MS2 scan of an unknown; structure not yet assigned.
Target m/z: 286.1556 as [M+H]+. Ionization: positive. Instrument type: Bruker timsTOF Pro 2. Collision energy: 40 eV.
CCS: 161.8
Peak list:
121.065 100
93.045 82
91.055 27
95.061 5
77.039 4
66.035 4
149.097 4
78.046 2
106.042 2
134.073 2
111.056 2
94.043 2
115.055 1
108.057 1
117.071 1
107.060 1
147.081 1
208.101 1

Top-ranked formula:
C16H19N3O2
Q: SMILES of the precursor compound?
COc1cccc(CCCNC(=O)c2cnc(C)cn2)c1
